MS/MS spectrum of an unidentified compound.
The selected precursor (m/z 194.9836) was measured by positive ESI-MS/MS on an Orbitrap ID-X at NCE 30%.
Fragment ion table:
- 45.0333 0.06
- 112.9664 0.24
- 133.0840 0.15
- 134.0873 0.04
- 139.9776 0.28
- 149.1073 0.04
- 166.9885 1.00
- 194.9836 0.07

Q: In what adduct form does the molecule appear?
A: [M+H-H2O]+
Q: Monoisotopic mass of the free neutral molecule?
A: 211.9867
Q: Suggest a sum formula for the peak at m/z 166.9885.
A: C4H2F3N2S+
Q: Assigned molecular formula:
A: C5H3F3N2O2S
Q: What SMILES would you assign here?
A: Nc1nc(C(=O)O)c(C(F)(F)F)s1
